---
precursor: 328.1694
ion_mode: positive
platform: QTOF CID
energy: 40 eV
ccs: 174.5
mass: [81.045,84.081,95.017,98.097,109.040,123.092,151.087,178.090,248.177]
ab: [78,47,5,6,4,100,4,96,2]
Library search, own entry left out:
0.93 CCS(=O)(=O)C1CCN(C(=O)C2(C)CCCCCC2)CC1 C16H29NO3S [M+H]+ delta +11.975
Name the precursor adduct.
[M+H]+
Composition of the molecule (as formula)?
C15H25N3O3S
Deduce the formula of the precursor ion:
C15H26N3O3S+
Which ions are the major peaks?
178.090 C7H16NO2S+, 151.087 C8H11N2O+, 123.092 C7H11N2+, 109.040 C5H5N2O+, 98.097 C6H12N+, 95.017 C2H7O2S+, 84.081 C5H10N+, 81.045 C4H5N2+
What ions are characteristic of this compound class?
84.081 = tetrahydropyridinium (piperidine type)
What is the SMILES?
CC(C)n1ccc(CC(=O)N2CCCCC2CS(C)(=O)=O)n1
